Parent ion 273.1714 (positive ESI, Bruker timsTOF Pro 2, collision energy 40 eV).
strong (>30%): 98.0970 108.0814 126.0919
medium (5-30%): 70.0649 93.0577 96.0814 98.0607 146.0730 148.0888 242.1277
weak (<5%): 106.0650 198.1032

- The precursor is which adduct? [M+H]+
- Which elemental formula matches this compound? C15H20N4O
- Which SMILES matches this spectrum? Cc1n[nH]c2cc(NC(=O)C3CCN(C)CC3)ccc12
- Compound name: 1-methyl-N-(3-methyl-1H-indazol-6-yl)piperidine-4-carboxamide
